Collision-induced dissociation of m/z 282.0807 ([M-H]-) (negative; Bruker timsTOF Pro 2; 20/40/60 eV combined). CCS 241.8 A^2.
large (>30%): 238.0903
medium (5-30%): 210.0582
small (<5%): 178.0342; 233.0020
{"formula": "C13H17NO4S", "neutral_losses": "CO2 (carbon dioxide) to 238.0903", "smiles": "COCCC1(NC(=O)c2ccc(C(=O)O)s2)CCC1"}
